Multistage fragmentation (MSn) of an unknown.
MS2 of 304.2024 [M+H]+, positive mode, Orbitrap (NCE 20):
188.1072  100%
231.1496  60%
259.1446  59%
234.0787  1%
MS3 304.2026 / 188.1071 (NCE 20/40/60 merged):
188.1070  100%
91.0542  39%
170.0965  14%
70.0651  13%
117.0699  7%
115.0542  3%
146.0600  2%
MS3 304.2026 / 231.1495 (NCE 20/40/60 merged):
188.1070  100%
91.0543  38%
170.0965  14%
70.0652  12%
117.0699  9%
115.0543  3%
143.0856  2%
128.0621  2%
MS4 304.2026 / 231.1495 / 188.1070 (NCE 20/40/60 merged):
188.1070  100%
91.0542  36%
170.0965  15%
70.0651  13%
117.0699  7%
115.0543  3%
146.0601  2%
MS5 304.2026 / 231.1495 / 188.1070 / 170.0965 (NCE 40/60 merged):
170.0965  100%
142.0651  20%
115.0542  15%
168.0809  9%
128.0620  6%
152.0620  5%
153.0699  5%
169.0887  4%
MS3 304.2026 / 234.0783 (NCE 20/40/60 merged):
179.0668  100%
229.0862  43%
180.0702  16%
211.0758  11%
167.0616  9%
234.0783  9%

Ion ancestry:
C17H26N3O2+, minus C5H12N2O gives C12H14NO+
C17H26N3O2+, minus C3H7NO gives C14H19N2O+, minus C2H5N gives C12H14NO+, minus H2O gives C12H12N+
{"formula": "C17H25N3O2", "smiles": "CC(NC(=O)N1CCCC1Cc1ccccc1)C(=O)N(C)C"}
